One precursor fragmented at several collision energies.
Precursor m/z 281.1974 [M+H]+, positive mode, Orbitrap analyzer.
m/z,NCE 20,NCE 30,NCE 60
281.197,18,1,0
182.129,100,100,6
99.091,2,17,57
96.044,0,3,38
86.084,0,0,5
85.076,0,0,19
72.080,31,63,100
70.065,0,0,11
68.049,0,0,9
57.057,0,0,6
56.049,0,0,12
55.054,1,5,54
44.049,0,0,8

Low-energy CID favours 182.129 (C9H16N3O+), whereas high-energy CID favours 72.080 (C4H10N+).
Main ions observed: 182.129 C9H16N3O+, 99.091 C5H11N2+, 96.044 C5H6NO+, 85.076 C4H9N2+, 72.080 C4H10N+, 70.065 C4H8N+, 56.049 C3H6N+, 55.054 C4H7+. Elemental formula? C14H24N4O2. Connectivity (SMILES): Cc1cc(CN2CCN(C(=O)C(N)C(C)C)CC2)on1.
